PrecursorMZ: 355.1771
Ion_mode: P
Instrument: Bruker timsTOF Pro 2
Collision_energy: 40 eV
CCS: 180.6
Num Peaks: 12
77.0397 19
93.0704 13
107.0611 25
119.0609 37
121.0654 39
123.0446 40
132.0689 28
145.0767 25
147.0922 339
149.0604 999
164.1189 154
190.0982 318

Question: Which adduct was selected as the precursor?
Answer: [M+H]+
Question: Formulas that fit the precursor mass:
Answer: C18H30Cl2F2 (+1.6 ppm), C19H22N4O3 (+1.8 ppm), C12H19FN10O2 (+6.1 ppm), C17H21F3N4O (+8.7 ppm); 53 CHNOPSFCl formulas within 10 ppm
Question: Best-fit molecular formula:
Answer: C19H22N4O3
Question: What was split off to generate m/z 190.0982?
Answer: C9H11NO2
Question: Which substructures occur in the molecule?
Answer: urea, benzene ring, pyridine, pyrrolidine
Question: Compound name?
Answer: 1-[(2,3-dihydro-1,4-benzodioxin-6-yl)methyl]-3-[1-(pyridin-2-yl)pyrrolidin-3-yl]urea
Question: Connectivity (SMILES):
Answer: O=C(NCc1ccc2c(c1)OCCO2)NC1CCN(c2ccccn2)C1
